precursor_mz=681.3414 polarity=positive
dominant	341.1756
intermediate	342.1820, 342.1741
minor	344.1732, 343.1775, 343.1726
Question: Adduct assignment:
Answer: [2M+H]+
Question: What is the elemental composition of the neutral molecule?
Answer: C14H24N6O2S
Question: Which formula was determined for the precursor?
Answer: C28H49N12O4S2+
Question: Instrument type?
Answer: Bruker timsTOF Pro 2
Question: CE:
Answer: 20 eV
Question: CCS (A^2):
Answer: 259.2
